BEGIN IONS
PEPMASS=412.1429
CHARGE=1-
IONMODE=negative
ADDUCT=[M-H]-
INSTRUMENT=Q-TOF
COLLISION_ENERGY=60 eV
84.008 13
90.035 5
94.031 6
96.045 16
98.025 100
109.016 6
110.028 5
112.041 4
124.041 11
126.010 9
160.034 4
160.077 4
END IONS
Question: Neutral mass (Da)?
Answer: 413.1506
Question: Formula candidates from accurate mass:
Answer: C22H24ClN3O3 (-1.1 ppm), C19H27NO7S (-1.6 ppm), C14H21FN9O3P (+3.1 ppm), C16H26ClF2N3O5 (-6.6 ppm), C18H30Cl2FNO4 (-8.3 ppm); 140 CHNOPSFCl formulas within 10 ppm
Question: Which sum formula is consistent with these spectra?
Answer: C22H24ClN3O3
Question: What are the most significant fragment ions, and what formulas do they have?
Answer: 98.025 C4H4NO2-; 96.045 C5H6NO-; 84.008 C3H2NO2-
Question: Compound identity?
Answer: 2-{[1-(2-chlorophenyl)-5-oxopyrrolidin-3-yl]formamido}-N-(2,4,6-trimethylphenyl)acetamide
Question: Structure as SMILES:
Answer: Cc1cc(C)c(NC(=O)CNC(=O)C2CC(=O)N(c3ccccc3Cl)C2)c(C)c1
